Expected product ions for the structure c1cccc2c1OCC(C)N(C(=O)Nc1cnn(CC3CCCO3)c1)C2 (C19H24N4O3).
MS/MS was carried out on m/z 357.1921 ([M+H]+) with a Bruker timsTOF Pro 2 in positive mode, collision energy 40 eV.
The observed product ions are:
S, over 30%: 194.093 [C9H12N3O2+]
M, 5 to 30%: 67.054 [C5H7+], 85.065 [C5H9O+], 107.050 [C7H7O+], 110.035 [C4H4N3O+], 135.081 [C9H11O+], 147.081 [C10H11O+], 164.108 [C10H14NO+], 251.151 [C12H19N4O2+]
W, up to 5%: 119.086 [C9H11+], 122.036 [C5H4N3O+], 167.093 [C7H11N4O+]
